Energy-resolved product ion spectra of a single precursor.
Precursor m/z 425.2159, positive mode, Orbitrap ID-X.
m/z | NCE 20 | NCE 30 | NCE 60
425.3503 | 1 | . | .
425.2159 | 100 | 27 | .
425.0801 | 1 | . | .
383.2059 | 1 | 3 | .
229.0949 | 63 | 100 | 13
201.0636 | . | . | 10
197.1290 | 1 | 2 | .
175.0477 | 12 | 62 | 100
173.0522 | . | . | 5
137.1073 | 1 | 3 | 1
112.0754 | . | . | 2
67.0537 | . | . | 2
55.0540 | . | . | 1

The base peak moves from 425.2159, C21H28F3N4O2+, at the lowest energy to 175.0477, C7H6F3N2+, at the highest.
How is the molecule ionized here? [M+H]+
Main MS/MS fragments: 229.0949 C11H12F3N2+, 201.0636 C9H8F3N2+, 175.0477 C7H6F3N2+
Which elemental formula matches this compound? C21H27F3N4O2
Connectivity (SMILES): CC(=O)N1CCN(CC#CCOC2CCN(c3cccc(C(F)(F)F)n3)CC2)CC1
